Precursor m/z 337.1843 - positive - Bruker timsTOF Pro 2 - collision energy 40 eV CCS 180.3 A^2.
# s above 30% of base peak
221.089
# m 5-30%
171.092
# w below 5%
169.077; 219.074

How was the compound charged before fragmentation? [M+H]+
MONOISOTOPIC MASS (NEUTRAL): 336.1762
Candidate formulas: C12H20N10O2 (-0.1 ppm), C17H22F2N4O (+2.5 ppm), C17H30F2S2 (+3.9 ppm); 30 CHNOPSFCl formulas within 10 ppm
Suggest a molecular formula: C17H22F2N4O
Groups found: urea; benzene ring; imidazole
Structure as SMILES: CC(C)N(C)C(=O)NC(Cc1nccn1C(F)F)c1ccccc1
